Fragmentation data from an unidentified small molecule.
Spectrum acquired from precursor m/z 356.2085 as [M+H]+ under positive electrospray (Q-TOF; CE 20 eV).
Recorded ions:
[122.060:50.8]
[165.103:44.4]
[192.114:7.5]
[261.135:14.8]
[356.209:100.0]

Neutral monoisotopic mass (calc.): 355.2008
The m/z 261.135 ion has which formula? C13H17N4O2+
Which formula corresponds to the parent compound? C19H25N5O2
Identify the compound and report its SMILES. Cc1ccc(C(=O)N2CCOC(c3ccnc(N4CCCC4)n3)C2)n1C
